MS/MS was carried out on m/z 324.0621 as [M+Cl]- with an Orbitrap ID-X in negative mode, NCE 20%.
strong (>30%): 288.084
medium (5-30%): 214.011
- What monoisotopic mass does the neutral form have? 289.0926
- Formula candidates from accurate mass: C13H14F3NO3 (+0.4 ppm), C19H15NS (+0.6 ppm), C6H14F3N7OS (-2.0 ppm), C8H15ClF3N5O (+3.4 ppm), C9H16N5O4P (-4.5 ppm); 21 CHNOPSFCl formulas within 5 ppm
- Which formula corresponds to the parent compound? C13H14F3NO3
- Composition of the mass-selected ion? C13H14ClF3NO3-
- Which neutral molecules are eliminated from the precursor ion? ClH (hydrogen chloride) to 288.084
- State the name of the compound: tert-Butyl (3-formyl-5-(trifluoromethyl)phenyl)carbamate
- Top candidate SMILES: CC(C)(C)OC(=O)Nc1cc(C=O)cc(C(F)(F)F)c1
